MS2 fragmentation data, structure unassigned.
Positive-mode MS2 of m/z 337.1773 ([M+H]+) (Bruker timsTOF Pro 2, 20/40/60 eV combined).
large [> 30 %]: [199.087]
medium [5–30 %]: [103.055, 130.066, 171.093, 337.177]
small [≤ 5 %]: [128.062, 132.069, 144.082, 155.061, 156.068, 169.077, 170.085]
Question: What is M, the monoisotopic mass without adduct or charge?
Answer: 336.1699
Question: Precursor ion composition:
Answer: C18H21N6O+
Question: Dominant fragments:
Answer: 199.087 C12H11N2O+; 171.093 C11H11N2+; 130.066 C9H8N+
Question: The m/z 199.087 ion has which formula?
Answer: C12H11N2O+
Question: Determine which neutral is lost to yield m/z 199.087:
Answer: C6H10N4
Question: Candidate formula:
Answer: C18H20N6O
Question: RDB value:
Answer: 12
Question: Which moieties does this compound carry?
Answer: amide, benzene ring, pyrrolidine, pyrazole
Question: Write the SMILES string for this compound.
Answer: Cc1cc(C)n(-c2ccc(C(=O)N3CCCC3c3nc[nH]n3)cc2)n1
